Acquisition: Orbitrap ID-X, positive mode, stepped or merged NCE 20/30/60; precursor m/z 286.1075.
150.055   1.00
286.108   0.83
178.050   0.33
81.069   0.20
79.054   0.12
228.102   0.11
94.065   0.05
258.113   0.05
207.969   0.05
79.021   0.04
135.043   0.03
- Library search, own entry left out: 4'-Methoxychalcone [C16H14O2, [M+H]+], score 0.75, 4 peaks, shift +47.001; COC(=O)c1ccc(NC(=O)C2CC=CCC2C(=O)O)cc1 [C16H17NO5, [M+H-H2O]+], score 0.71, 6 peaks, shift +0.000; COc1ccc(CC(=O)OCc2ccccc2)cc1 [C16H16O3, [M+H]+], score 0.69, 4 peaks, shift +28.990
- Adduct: [M+H-H2O]+
- Monoisotopic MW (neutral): 303.1107
- what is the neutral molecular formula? C16H17NO5
- Predicted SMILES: Cc1cc2c(cc1NC(=O)C1CC=CCC1C(=O)O)OCO2
